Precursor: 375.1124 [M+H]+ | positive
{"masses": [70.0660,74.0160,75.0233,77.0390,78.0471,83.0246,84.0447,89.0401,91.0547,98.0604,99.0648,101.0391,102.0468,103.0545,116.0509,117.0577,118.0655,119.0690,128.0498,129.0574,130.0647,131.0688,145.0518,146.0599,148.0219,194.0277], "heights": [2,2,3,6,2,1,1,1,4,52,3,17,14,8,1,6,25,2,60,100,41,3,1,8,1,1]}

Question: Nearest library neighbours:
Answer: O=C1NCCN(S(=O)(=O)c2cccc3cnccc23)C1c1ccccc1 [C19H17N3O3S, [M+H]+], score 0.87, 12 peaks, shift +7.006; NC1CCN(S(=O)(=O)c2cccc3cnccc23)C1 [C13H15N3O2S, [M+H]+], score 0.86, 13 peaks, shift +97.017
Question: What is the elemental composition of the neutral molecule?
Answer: C17H18N4O4S
Question: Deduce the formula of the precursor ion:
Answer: C17H19N4O4S+
Question: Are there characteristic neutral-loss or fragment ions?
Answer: 77.0390 = phenyl
Question: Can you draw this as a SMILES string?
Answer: Cc1noc(C2C(C)OCCN2S(=O)(=O)c2cnc3ccccc3c2)n1
Question: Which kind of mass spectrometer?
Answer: Bruker timsTOF Pro 2
Question: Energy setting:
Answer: 60 eV
Question: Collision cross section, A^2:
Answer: 182.8
